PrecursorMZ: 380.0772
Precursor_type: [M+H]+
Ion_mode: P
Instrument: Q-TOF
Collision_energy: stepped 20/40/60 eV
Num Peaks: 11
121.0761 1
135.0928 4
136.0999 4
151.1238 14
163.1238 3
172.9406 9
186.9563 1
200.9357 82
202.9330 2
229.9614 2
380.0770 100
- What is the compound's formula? C17H19BrFN3O
- What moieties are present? amide, benzene ring, imidazole, aryl fluoride, aryl bromide
- Structure, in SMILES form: CC(C)c1nc2c(n1C)CCN(C(=O)c1ccc(F)cc1Br)C2
